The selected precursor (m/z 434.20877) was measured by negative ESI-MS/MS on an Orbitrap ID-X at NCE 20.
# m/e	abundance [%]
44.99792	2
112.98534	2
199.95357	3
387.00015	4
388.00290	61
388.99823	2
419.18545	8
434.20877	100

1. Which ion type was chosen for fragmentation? [M-H]-
2. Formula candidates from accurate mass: C25H29N3O4 (+0.6 ppm), C13H29F4N9OS (+2.0 ppm), C25H32ClF2NO (+4.6 ppm); 57 CHNOPSFCl formulas within 5 ppm
3. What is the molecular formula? C25H29N3O4
4. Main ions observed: 419.18545 C24H25N3O4-
5. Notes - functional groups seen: amide; methoxy; aniline nitrogen; benzene ring; pyridine; piperidine
6. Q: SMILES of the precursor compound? COc1ccc(Nc2cc(C(=O)N3CCCC(C)C3)nc3cc(OC)c(OC)cc23)cc1
7. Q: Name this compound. 6,7-DIMETHOXY-N-(4-METHOXYPHENYL)-2-(3-METHYLPIPERIDINE-1-CARBONYL)QUINOLIN-4-AMINE
